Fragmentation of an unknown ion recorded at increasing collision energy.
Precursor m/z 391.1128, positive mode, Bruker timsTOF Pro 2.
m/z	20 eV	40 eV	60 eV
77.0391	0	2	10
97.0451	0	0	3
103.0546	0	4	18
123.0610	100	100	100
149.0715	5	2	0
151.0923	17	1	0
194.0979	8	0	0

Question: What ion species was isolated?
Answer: [M+H]+
Question: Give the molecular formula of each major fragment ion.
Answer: 123.0610 C8H8F+; 103.0546 C8H7+; 77.0391 C6H5+
Question: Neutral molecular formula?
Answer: C19H19FN2O4S
Question: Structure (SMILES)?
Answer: COc1ccc(-c2noc(C(C)S(=O)(=O)Cc3ccc(F)cc3C)n2)cc1
Question: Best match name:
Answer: 5-{1-[(4-fluoro-2-methylphenyl)methanesulfonyl]ethyl}-3-(4-methoxyphenyl)-1,2,4-oxadiazole
